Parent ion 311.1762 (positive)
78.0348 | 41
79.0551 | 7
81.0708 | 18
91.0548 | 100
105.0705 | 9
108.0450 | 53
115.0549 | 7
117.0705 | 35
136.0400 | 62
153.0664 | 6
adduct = [M+H]+
formula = C19H22N2O2
fragments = 136.0400 C7H6NO2+, 117.0705 C9H9+, 115.0549 C9H7+, 108.0450 C6H6NO+, 105.0705 C8H9+, 91.0548 C7H7+, 81.0708 C6H9+, 78.0348 C5H4N+
name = 3-methoxy-N-[1-(1-phenylcyclobutyl)ethyl]pyridine-2-carboxamide
smiles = COc1cccnc1C(=O)NC(C)C1(c2ccccc2)CCC1
instrument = Bruker timsTOF Pro 2
collision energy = 40 eV
ccs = 171.5
